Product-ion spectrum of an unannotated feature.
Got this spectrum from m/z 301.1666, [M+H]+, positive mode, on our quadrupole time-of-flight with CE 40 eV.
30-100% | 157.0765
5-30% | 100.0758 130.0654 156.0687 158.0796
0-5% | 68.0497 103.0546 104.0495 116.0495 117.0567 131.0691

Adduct [M+H]+ -> M = 301.1666 - 1.0073 = 300.1593 Da
25 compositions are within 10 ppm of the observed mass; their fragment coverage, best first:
C16H20N4O2 +2.3 ppm, 91%
C9H17FN10O +7.5 ppm, 90%
C11H18F2N8 -9.7 ppm, 19%
Since C16H20N4O2 explains more fragment intensity than any rival, it was chosen (+2.3 ppm, RDBE 9).
Fragment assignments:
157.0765 C10H9N2+, loss of C6H12N2O2
156.0687 C10H8N2+, loss of C6H13N2O2
100.0758 C5H10NO+, loss of C11H11N3O
Which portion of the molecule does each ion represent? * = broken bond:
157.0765 *Cc1nccn1-c1ccccc1
156.0687 *Cc1nccn1-c1ccccc1
100.0758 *C1CC(OC)CN1*
Answer: C16H20N4O2, COC1CC(C(N)=O)N(Cc2nccn2-c2ccccc2)C1
